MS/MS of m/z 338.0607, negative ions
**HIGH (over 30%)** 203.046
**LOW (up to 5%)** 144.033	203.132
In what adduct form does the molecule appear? [M-H]-
Q: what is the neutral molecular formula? C17H13N3O3S
Q: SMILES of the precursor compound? COC(=O)c1cccc(C(=O)Nc2nnc(-c3ccccc3)s2)c1
MS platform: Bruker timsTOF Pro 2
Which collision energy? 40 eV
CCS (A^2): 184.9
